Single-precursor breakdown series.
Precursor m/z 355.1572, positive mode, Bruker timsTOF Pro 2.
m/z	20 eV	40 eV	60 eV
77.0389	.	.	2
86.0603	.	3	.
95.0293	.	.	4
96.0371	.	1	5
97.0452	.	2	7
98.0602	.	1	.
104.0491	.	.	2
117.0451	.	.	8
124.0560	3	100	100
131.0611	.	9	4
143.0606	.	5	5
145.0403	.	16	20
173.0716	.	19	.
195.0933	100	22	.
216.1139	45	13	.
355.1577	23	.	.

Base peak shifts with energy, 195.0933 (C10H12FN2O+) first, then 124.0560 (C7H7FN+) at the top of the ramp.
adduct	[M+H]+
formula	C19H19FN4O2
smiles	CN(CCC(=O)Nc1ccccc1C#N)CC(=O)Nc1cccc(F)c1
